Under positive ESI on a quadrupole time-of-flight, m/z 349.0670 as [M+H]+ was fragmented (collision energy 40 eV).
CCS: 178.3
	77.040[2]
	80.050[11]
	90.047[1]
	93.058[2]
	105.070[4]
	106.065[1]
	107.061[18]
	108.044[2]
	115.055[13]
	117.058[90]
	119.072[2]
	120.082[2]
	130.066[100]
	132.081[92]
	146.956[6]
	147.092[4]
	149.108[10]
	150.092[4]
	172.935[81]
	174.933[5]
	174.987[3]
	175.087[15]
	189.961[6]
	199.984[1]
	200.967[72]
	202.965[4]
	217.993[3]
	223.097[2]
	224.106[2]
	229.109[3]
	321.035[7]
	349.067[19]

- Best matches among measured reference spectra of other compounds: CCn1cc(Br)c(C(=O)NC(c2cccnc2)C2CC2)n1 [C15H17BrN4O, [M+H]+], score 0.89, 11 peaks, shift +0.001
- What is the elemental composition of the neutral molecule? C15H17BrN4O
- Translate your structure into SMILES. CCn1ncc(Br)c1C(=O)NC(c1cccnc1)C1CC1
